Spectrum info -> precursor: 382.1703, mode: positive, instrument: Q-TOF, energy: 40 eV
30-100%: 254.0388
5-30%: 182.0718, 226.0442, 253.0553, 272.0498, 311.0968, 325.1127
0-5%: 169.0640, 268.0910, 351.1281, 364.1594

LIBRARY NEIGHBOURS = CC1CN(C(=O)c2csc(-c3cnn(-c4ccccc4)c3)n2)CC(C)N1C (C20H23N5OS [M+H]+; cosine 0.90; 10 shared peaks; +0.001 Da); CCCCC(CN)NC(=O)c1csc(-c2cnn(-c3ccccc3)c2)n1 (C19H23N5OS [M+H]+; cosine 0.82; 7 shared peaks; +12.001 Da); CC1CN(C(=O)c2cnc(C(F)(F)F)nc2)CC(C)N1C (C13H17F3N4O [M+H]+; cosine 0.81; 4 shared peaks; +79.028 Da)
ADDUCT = [M+H]+
FORMULA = C20H23N5OS
FRAGMENTS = 325.1127 C17H17N4OS+; 254.0388 C13H8N3OS+; 226.0442 C12H8N3S+
SMILES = c1(-c2nc(C(=O)N3CC(C)N(C)CC3C)cs2)cnn(-c2ccccc2)c1
